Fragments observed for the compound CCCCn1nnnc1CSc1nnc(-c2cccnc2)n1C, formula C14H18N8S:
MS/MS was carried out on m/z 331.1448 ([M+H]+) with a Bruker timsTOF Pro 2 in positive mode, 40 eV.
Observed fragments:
M/Z & Rel. Int. & assignment \\
105.0453 & 999 &  \\
192.0465 & 442 & C8H8N4S+ \\
193.0538 & 381 & C8H9N4S+ \\
191.0395 & 358 & C8H7N4S+ \\
111.0923 & 344 &  \\
132.0563 & 325 &  \\
119.0612 & 301 &  \\
161.0830 & 158 & C8H9N4+ \\
78.0344 & 148 & C5H4N+ \\
232.0662 & 135 &  \\
176.0934 & 71 &  \\
129.0452 & 66 &  \\
CCS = 181.6
